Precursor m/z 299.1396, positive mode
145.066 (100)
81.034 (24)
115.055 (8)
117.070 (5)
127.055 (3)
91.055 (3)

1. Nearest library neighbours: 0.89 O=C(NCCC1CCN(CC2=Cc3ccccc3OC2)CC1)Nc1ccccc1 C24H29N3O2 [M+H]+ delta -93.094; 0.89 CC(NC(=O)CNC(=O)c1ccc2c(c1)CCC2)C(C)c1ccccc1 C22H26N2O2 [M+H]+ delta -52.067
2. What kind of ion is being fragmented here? [M+H]+
3. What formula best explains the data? C17H18N2O3
4. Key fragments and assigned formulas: 145.066 C10H9O+; 115.055 C9H7+; 81.034 C5H5O+
5. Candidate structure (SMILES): Cc1c(CNC(=O)N(C)Cc2ccco2)oc2ccccc12
6. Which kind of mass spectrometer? Bruker timsTOF Pro 2
7. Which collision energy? 40 eV
8. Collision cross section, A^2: 168.8
